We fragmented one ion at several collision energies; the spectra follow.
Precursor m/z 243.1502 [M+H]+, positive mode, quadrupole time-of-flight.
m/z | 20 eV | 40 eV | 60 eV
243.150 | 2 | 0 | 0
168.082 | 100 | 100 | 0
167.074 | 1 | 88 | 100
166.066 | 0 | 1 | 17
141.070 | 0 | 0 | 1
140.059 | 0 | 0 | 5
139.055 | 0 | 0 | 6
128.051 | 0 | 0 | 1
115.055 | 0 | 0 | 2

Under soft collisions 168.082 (C12H10N+) leads; under hard collisions 167.074 (C12H9N+) leads.
1. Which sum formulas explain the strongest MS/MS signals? 168.082 C12H10N+; 167.074 C12H9N+; 166.066 C12H8N+
2. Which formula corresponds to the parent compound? C15H18N2O
3. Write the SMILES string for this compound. OCCCNC(c1ccccc1)c1ccccn1
